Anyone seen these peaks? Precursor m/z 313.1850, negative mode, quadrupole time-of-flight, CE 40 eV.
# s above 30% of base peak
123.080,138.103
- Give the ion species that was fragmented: [M-H]-
- What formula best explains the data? C15H24F2N4O
- Interpreted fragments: 138.103 C7H12N3-
- Note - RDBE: 5
- Functional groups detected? urea, pyrazole
- Molecular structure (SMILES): C1(CCNC(=O)Nc2cn(C)nc2C(C)C)CCC(F)(F)C1
